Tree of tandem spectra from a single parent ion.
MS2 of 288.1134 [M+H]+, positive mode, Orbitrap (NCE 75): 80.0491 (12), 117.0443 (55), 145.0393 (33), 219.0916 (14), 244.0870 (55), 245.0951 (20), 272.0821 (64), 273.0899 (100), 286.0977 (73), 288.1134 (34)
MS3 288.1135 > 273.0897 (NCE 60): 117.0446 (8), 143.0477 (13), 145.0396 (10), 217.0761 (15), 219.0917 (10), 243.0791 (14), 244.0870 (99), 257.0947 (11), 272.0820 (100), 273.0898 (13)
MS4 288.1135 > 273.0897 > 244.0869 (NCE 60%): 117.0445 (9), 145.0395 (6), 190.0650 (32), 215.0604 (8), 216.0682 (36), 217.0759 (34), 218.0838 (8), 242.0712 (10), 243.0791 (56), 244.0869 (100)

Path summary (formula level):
C18H14N3O+ -(CH3)-> C17H11N3O+ -(CHO)-> C16H10N3+
Q: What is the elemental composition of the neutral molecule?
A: C18H13N3O
Q: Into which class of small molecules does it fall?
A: Organoheterocyclic compounds / Indoles and derivatives
Q: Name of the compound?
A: Parvine
Q: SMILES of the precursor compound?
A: O=c1c2cnccc2cc2n1CCc1c-2[nH]c2ccccc12
Q: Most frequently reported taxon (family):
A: Rubiaceae
